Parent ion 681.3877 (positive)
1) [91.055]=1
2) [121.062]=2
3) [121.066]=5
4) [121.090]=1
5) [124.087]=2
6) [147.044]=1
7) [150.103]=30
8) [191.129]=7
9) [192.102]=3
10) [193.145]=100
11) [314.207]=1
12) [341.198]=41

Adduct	[2M+H]+
Formula	C19H24N4O2
Precursor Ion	C38H49N8O4+
Groups	amide, methoxy, benzene ring, piperazine, pyrimidine
Name	1-[4-(4,5-dimethylpyrimidin-2-yl)piperazin-1-yl]-2-(3-methoxyphenyl)ethan-1-one
Smiles	COc1cccc(CC(=O)N2CCN(c3ncc(C)c(C)n3)CC2)c1
Instrument	Bruker timsTOF Pro 2
Collision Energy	60 eV
Ccs	260.9
